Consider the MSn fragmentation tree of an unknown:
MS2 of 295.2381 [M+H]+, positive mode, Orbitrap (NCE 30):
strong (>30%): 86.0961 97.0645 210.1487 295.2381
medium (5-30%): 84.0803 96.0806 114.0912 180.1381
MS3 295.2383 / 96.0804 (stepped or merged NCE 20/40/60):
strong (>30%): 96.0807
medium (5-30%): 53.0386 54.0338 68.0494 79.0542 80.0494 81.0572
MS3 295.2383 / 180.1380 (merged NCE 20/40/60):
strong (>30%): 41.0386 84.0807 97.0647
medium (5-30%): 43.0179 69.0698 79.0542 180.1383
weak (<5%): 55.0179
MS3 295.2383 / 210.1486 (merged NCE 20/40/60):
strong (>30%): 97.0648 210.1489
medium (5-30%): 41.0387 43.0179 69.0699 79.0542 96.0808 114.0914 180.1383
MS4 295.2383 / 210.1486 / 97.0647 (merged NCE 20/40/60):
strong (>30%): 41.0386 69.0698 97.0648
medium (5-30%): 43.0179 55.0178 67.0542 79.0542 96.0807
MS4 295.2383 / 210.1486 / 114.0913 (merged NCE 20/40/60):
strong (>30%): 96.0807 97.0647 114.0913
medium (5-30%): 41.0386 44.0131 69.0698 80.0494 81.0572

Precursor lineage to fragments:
C17H31N2O2+, minus C11H21NO2 gives C6H10N+
C17H31N2O2+, minus C6H13NO gives C11H18NO+
C17H31N2O2+, minus C5H11N gives C12H20NO2+, minus C6H11NO gives C6H9O+
C17H31N2O2+, minus C5H11N gives C12H20NO2+, minus C6H8O gives C6H12NO+
- Proposed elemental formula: C17H30N2O2
- Identify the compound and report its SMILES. CC1(C)CC1C(=O)NCC1(N2CCCCC2)CCOCC1
